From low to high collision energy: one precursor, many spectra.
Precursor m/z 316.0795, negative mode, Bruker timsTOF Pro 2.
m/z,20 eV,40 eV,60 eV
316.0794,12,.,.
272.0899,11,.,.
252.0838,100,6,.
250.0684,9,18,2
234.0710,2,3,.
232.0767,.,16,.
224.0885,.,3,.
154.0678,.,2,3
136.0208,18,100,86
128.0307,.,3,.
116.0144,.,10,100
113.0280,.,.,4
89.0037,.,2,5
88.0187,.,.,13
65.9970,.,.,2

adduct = [M-H]-
formula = C17H13F2NO3
smiles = CC1(C(=O)Nc2ccc(F)cc2F)Cc2ccccc2C(=O)O1
